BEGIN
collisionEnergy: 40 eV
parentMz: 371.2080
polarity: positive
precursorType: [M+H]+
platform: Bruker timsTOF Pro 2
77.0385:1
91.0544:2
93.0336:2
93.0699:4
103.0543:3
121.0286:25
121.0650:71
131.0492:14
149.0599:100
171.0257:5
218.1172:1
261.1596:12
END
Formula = C20H26N4O3
Smiles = CCOc1ccccc1C(=O)N1CCN(C(C)c2nc(C3CC3)no2)CC1
Name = 1-[1-(3-cyclopropyl-1,2,4-oxadiazol-5-yl)ethyl]-4-(2-ethoxybenzoyl)piperazine
